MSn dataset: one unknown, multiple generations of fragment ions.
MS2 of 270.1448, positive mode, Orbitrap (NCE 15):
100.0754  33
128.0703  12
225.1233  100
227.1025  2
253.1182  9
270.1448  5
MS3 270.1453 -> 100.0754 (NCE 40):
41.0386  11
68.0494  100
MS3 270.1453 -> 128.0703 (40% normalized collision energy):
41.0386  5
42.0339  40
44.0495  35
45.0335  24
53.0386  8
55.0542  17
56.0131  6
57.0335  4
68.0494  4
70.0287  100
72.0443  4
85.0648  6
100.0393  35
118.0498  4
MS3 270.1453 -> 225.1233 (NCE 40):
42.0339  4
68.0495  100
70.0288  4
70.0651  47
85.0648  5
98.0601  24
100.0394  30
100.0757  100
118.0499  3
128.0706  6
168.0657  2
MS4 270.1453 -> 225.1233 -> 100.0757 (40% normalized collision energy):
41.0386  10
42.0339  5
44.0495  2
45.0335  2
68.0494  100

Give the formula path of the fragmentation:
C12H20N3O4+ -(C7H10N2O3)-> C5H10NO+
C12H20N3O4+ -(C6H10N2O2)-> C6H10NO2+
C12H20N3O4+ -(CH3NO)-> C11H17N2O3+ -(C6H7NO2)-> C5H10NO+
Question: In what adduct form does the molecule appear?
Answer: [M+H]+
Question: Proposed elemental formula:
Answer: C12H19N3O4
Question: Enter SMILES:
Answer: COC1CC(C(N)=O)N(C(=O)C2CC(=O)N(C)C2)C1
